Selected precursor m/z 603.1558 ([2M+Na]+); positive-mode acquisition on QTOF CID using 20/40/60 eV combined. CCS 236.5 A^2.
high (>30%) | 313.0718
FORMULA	C15H15ClN2O2
RDBE	9
